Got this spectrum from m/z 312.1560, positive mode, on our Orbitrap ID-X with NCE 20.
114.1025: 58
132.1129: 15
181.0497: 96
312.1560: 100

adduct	[M+H]+
candidate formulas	C14H27ClFNOS (+0.4 ppm), C14H21N3O5 (+1.9 ppm), C9H22ClN7O3 (+4.7 ppm); 16 CHNOPSFCl formulas within 5 ppm
formula	C14H21N3O5
precursor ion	C14H22N3O5+
fragments	181.0497 C9H9O4+, 132.1129 C5H14N3O+, 114.1025 C5H12N3+
class	Benzenoids > Benzene and substituted derivatives > Benzoic acids and derivatives
np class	Shikimates and Phenylpropanoids > Phenolic acids (C6-C1)
smiles	COc1cc(C(=O)OCCCCN=C(N)N)cc(OC)c1O
name	Leonurine
reported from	Leonurus sibiricus
